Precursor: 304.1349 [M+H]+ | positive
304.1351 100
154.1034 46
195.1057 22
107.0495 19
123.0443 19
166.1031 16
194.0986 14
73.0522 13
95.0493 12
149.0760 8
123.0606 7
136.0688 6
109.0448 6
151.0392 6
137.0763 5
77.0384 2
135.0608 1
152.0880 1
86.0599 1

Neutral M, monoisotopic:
303.1271
Formulas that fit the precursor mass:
C17H18FNO3 (+1.8 ppm), C13H17N7S (+3.3 ppm), C20H17NO2 (+5.6 ppm), C12H18F5NO2 (+6.1 ppm); 35 CHNOPSFCl formulas within 10 ppm
Determine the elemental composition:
C17H18FNO3
Proposed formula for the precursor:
C17H19FNO3+
Rings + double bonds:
9
Inferred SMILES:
O=C(COc1ccccc1O)NCCCc1cccc(F)c1
Instrument:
Bruker timsTOF Pro 2
Energy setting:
20 eV
CCS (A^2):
166.3
